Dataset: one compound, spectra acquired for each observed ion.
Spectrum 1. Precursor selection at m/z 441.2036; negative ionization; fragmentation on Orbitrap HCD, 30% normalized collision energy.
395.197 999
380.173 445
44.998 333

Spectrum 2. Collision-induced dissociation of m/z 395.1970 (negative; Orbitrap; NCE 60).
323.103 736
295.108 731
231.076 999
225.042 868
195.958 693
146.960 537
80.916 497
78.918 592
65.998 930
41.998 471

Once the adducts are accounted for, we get 396.2054 from 441.2036 as [M+HCOO]-; 396.2043 from 395.1970 as [M-H]-.
Molecular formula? C23H28N2O4. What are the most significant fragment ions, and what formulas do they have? from the [M+HCOO]- precursor, 395.197 C23H27N2O4-; 380.173 C22H24N2O4-. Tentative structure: CCCCOc1ccc(C(=O)Nc2ccc(OC)c(N3CCCCC3=O)c2)cc1.
